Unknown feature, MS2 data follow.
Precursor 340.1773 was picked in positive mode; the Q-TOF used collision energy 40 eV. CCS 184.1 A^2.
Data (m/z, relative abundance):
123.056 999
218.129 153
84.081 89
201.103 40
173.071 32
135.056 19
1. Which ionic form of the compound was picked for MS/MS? [M+H]+
2. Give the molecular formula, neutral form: C18H21N5O2
3. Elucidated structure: CCc1cc(C(=O)N2CCC(n3c(=O)[nH]c4ccccc43)CC2)[nH]n1
